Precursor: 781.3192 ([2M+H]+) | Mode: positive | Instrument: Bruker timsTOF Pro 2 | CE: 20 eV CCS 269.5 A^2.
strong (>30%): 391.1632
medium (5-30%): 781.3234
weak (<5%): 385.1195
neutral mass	390.1555
formula	C21H21F3N2O2
fragments	391.1632 C21H22F3N2O2+
